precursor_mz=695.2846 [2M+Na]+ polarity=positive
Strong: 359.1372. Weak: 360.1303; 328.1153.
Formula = C20H20N2O3
Precursor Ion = C40H40N4NaO6+
Fragments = 359.1372 C20H20N2NaO3+
Instrument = Bruker timsTOF Pro 2
Collision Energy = 60 eV
Ccs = 266.1
